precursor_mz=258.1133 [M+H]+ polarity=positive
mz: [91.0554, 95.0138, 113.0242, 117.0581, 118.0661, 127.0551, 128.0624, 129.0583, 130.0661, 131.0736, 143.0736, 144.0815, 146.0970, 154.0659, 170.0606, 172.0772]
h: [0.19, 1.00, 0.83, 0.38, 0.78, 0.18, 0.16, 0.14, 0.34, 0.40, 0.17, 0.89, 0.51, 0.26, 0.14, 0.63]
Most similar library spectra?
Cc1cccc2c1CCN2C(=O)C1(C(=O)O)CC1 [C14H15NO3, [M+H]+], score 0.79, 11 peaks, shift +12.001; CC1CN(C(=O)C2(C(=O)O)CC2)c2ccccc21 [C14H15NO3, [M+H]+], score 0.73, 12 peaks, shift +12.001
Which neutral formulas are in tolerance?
C10H18F3NOS (-0.4 ppm), C15H15NO3 (+3.2 ppm), C6H20N5O2PS (-5.9 ppm); 20 CHNOPSFCl formulas within 10 ppm
Predicted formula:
C15H15NO3
Product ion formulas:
172.0772 C11H10NO+, 144.0815 C10H10N+, 118.0661 C8H8N+, 113.0242 C5H5O3+, 95.0138 C5H3O2+
Compound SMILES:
C1(C(=O)O)(C(=O)N2CC3(CC3)c3ccccc32)CC1
Which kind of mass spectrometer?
Bruker timsTOF Pro 2
CE:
40 eV
Collision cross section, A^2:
158.1
